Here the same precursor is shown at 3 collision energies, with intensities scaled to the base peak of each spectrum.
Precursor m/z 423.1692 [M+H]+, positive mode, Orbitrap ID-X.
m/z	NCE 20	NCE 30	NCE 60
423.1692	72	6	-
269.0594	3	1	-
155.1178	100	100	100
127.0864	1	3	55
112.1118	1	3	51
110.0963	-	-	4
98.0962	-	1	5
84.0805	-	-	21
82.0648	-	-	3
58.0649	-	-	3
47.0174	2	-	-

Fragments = 155.1178 C8H15N2O+, 127.0864 C6H11N2O+, 112.1118 C7H14N+, 84.0805 C5H10N+
Formula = C19H26N4O5S
Smiles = CCN1CCCC1CNC(=O)c1nc(CCS(=O)(=O)c2ccc(OC)cc2)no1
Name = N-[(1-ETHYLPYRROLIDIN-2-YL)METHYL]-3-[2-(4-METHOXYBENZENESULFONYL)ETHYL]-1,2,4-OXADIAZOLE-5-CARBOXAMIDE
